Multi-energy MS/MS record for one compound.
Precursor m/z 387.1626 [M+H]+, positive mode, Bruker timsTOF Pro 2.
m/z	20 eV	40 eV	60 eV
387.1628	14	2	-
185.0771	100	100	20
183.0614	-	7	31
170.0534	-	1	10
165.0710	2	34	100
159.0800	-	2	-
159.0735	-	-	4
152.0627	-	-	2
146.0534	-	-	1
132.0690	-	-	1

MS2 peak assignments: 185.0771 C13H10F+; 183.0614 C13H8F+. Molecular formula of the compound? C23H19FN4O. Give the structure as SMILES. Cn1cnc(-c2ccc(C(=O)NC(c3ccccc3)c3ccc(F)cc3)cc2)n1. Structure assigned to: N-[(4-fluorophenyl)(phenyl)methyl]-4-(1-methyl-1H-1,2,4-triazol-3-yl)benzamide.
